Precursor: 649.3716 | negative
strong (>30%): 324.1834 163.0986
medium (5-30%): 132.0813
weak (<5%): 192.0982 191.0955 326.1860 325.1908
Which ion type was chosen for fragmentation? [2M-H]-
Assigned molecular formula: C18H23N5O
Give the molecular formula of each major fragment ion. 324.1834 C18H22N5O-; 163.0986 C8H11N4-; 132.0813 C9H10N-
Contained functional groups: amide; tertiary amine; benzene ring; piperidine
Proposed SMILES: c1cccc2c1N(C(=O)CN1CCC(c3nnc[nH]3)CC1)C(C)C2
Record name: 1-(2-methyl-2,3-dihydro-1H-indol-1-yl)-2-[4-(4H-1,2,4-triazol-3-yl)piperidin-1-yl]ethan-1-one
Instrument: Bruker timsTOF Pro 2
CE: 60 eV
CCS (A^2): 254.0
